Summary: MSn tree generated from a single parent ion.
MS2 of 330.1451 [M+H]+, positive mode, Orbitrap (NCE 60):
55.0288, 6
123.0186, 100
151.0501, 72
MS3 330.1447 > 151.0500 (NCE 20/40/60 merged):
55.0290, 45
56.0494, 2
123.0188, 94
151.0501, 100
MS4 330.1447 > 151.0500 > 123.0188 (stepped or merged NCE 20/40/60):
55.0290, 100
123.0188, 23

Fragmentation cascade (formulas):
C17H20N3O4+ -(C10H13NO2)-> C7H7N2O2+ -(C2H4)-> C5H3N2O2+
1. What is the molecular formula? C17H19N3O4
2. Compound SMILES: COC(=O)C(Cc1ccccc1)NC(=O)c1cnn2c1OCCC2
